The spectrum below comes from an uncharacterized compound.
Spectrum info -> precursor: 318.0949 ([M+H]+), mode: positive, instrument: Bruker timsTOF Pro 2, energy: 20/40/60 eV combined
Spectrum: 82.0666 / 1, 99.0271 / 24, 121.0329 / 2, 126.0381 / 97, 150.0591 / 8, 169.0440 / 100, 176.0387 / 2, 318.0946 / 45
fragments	169.0440 C7H9N2OS+; 150.0591 C5H12NO2S+; 126.0381 C6H8NS+; 99.0271 C5H7S+
formula	C12H19N3O3S2
smiles	CCc1cnc(CNC(=O)N2CCCS(=O)(=O)CC2)s1
name	N-[(5-ethyl-1,3-thiazol-2-yl)methyl]-1,1-dioxo-1lambda6,4-thiazepane-4-carboxamide
